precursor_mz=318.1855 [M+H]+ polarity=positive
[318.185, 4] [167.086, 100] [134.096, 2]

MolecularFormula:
C22H23NO
RDB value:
12
Present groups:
alcohol, secondary amine, benzene ring
Which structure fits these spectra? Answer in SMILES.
CC(NCc1ccc(-c2ccccc2)cc1)C(O)c1ccccc1
MS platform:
Orbitrap ID-X
Collision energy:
NCE 20%
